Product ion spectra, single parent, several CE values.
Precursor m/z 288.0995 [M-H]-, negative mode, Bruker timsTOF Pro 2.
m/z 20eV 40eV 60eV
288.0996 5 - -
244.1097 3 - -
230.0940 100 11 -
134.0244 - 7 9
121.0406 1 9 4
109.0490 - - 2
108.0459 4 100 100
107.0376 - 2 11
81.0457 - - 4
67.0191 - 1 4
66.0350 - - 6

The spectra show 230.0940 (C12H12N3O2-) as the strongest signal at low energy, with 108.0459 (C6H6NO-) taking its place at high energy.
1. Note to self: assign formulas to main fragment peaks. 230.0940 C12H12N3O2-, 108.0459 C6H6NO-, 107.0376 C6H5NO-
2. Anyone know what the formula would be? C14H15N3O4
3. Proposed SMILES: O=C(Cn1cc(C)cn1)Nc1cccc(OCC(=O)O)c1
